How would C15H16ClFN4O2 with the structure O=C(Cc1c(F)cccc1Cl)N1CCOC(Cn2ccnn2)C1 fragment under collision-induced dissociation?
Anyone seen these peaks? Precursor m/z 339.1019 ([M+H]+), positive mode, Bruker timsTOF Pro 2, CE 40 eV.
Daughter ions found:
>30%: 143.007 | 5-30%: 98.061; 100.077 | <5%: 80.051; 82.066; 86.061
Ion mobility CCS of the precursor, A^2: 171.0
